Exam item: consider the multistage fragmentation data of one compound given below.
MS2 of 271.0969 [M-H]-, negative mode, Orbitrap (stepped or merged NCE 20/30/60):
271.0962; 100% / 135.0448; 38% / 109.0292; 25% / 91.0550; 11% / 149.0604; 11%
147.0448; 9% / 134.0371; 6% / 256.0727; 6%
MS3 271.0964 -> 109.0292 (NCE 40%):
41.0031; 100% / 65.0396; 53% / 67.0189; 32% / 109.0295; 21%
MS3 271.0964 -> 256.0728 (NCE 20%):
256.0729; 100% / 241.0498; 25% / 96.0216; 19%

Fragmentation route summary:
C16H15O4- -(C10H10O2)-> C6H5O2-
C16H15O4- -(CH3)-> C15H12O4-
formula	C16H16O4
class	Isoflavonoids / O-methylated isoflavonoids
np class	Shikimates and Phenylpropanoids / Isoflavonoids / Isoflavanones
name	(-)-Vestitol
smiles	COc1ccc(C2COc3cc(O)ccc3C2)c(O)c1
main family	Fabaceae
